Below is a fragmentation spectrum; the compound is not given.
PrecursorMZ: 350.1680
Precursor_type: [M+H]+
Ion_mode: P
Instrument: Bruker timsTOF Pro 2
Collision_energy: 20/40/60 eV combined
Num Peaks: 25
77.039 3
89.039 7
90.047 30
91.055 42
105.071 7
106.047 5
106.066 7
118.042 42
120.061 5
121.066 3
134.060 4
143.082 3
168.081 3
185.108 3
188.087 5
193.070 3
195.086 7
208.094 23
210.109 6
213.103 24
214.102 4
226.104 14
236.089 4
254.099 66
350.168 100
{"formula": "C18H21F2N3O2", "smiles": "C(O)C1CC(F)(F)CN1C(=O)c1ccc(Cn2nc(C)cc2C)cc1"}
